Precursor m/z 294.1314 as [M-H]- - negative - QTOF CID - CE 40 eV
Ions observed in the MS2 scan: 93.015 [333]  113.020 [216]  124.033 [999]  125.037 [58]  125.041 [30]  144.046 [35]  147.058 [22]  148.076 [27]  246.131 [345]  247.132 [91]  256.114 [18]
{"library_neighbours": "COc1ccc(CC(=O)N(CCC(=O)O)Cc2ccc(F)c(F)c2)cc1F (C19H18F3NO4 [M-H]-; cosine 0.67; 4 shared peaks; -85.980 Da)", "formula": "C16H19F2NO2", "smiles": "O=C(O)C1CC2CCCCC2N1Cc1ccc(F)cc1F"}
